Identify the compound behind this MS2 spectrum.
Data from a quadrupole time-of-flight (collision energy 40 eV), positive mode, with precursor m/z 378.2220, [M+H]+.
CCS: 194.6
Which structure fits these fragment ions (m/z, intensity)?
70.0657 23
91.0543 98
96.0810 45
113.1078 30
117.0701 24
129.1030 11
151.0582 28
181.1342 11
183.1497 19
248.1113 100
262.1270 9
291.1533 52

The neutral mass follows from [M+H]+ as 378.2220 - 1.0073 = 377.2147 Da.
Mass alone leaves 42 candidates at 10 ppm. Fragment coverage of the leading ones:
C20H31N3O2S +2.7 ppm, 100%
C12H27N9O5 +3.2 ppm, 95%
C13H28FN9OS +6.8 ppm, 100%
Tied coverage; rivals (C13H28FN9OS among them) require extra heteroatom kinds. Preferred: C20H31N3O2S, +2.7 ppm, RDBE 7.
Fragment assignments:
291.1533 C16H23N2OS+, loss of C4H9NO
248.1113 C14H18NOS+, loss of C6H14N2O
151.0582 C9H11S+, loss of C11H21N3O2
113.1078 C6H13N2+, loss of C14H19NO2S
96.0810 C6H10N+, loss of C14H22N2O2S
91.0543 C7H7+, loss of C13H25N3O2S; benzyl/tropylium
70.0657 C4H8N+, loss of C16H24N2O2S
Bond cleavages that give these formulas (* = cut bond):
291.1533 *CN1CCC(NC(=O)C(C)SCc2ccccc2)CC1
151.0582 *C(C)SCc1ccccc1
113.1078 *CN1CCC(N*)CC1
96.0810 *CN1CCC(*)CC1
Result: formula C20H31N3O2S, SMILES CC(C)NC(=O)CN1CCC(NC(=O)C(C)SCc2ccccc2)CC1
